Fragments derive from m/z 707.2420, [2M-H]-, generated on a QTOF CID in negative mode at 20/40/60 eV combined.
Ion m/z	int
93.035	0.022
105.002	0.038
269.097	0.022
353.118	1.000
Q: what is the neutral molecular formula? C16H22N2O5S. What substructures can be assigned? carboxylic acid; tertiary amine; sulfonamide; benzene ring; piperazine. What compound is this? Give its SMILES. O=C(O)c1cccc(OCCN2CCN(S(=O)(=O)C3CC3)CC2)c1. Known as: 3-{2-[4-(cyclopropanesulfonyl)piperazin-1-yl]ethoxy}benzoic acid.
